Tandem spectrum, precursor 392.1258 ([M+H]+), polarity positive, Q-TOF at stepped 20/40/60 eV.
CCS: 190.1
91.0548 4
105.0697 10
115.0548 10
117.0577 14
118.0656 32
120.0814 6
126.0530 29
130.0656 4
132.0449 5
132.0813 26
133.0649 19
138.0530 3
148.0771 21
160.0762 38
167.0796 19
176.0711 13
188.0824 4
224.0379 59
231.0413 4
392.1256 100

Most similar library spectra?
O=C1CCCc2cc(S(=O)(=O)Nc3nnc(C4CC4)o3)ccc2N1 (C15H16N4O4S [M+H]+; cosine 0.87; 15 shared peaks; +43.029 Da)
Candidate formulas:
C16H20F3N3O3S (+2.0 ppm), C15H22ClF4NO4 (+3.0 ppm), C16H23ClF5NS (+6.5 ppm); 139 CHNOPSFCl formulas within 10 ppm
Which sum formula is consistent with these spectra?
C16H20F3N3O3S
Which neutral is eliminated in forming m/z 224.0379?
C6H11F3N2
Can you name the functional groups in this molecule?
lactam; tertiary amine; sulfonamide; benzene ring; piperazine; trifluoromethyl
Compound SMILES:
O=C1CCCc2cc(S(=O)(=O)N3CCN(CC(F)(F)F)CC3)ccc2N1
